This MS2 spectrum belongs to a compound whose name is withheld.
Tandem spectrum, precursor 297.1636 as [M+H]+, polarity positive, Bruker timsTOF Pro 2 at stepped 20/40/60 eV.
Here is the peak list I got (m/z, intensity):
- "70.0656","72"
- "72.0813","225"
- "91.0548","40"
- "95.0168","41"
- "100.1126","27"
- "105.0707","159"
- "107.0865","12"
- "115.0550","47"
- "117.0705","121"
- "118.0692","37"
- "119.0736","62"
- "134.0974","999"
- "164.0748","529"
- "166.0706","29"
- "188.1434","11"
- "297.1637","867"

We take [M+H]+, so the intact neutral weighs 297.1636 - 1.0073 = 296.1563 Da.
Elemental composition C15H24N2O2S (+1.6 ppm, RDBE 5), picked from 24 formulas within 10 ppm.
What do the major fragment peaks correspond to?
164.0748 C6H14NO2S+, loss of C9H11N
134.0974 C9H12N+, loss of C6H13NO2S
119.0736 C8H9N+, loss of C7H16NO2S
117.0705 C9H9+, loss of C6H16N2O2S
115.0550 C9H7+, loss of C6H18N2O2S
105.0707 C8H9+, loss of C7H16N2O2S
95.0168 C2H7O2S+, loss of C13H18N2
72.0813 C4H10N+, loss of C11H15NO2S
70.0656 C4H8N+, loss of C11H17NO2S
Hence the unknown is CCS(=O)(=O)NCC(C)(C)N1CCc2ccccc2C1, corresponding to C15H24N2O2S.
